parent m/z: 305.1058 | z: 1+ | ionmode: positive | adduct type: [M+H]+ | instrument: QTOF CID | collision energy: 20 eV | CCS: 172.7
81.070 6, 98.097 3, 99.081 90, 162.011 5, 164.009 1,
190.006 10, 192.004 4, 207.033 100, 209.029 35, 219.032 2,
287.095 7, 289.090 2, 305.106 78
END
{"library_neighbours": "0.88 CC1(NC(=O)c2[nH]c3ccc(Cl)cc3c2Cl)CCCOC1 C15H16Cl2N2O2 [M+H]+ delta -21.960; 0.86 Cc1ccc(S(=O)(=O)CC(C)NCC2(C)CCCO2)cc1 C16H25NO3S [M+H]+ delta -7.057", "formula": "C16H17ClN2O2", "fragments": "287.095 C16H16ClN2O+, 207.033 C10H8ClN2O+, 190.006 C10H5ClNO+, 99.081 C6H11O+, 81.070 C6H9+", "groups": "amide; benzene ring; pyridine; aryl chloride", "smiles": "CC1(CNC(=O)c2ccc3ccc(Cl)cc3n2)CCCO1"}
